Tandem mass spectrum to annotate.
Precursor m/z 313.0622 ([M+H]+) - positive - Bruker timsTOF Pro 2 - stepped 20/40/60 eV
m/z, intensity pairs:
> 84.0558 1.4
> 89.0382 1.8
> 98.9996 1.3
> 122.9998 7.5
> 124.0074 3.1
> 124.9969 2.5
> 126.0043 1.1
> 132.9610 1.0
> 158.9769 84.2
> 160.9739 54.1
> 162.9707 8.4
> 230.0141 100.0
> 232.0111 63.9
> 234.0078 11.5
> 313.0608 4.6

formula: C13H14Cl2N4O
smiles: O=C(Cc1cc(Cl)ccc1Cl)NCCn1cnnc1C
